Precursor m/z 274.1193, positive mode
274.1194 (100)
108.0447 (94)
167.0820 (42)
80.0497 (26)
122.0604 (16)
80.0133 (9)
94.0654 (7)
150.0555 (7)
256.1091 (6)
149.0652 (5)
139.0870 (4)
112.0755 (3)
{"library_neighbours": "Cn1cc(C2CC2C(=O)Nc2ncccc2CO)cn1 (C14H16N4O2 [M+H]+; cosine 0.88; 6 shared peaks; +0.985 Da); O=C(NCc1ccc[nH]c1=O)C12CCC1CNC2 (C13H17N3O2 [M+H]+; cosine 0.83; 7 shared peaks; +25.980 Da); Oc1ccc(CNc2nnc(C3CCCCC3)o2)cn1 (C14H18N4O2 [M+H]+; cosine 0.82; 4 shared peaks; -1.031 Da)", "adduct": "[M+H]+", "formula": "C14H15N3O3", "fragments": "167.0820 C8H11N2O2+; 108.0447 C6H6NO+; 80.0497 C5H6N+", "rdbe": "9", "smiles": "O=C(NCc1ncccc1O)c1onc2c1CCCC2", "name": "N-[(3-hydroxypyridin-2-yl)methyl]-4,5,6,7-tetrahydro-2,1-benzoxazole-3-carboxamide", "instrument": "Bruker timsTOF Pro 2", "collision_energy": "stepped 20/40/60 eV", "ccs": "166.8"}
